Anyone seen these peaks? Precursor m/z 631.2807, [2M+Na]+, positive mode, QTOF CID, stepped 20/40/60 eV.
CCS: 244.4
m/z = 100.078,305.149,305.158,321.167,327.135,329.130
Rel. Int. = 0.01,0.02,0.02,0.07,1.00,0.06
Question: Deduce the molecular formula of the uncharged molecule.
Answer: C13H24N2O4S
Question: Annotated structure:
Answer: COC1CC(C(=O)N(C)CC2CCC2)N(S(C)(=O)=O)C1
